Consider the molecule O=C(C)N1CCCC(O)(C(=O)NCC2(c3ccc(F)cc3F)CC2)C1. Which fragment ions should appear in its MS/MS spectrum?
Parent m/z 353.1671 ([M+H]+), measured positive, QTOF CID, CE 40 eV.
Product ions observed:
84.081 55 C5H10N+
100.076 48 C5H10NO+
110.061 22
127.036 66 C7H5F2+
139.036 34 C8H5F2+
167.068 100 C10H9F2+
184.094 17 C10H12F2N+
311.157 19 C16H21F2N2O2+
CCS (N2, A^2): 177.4
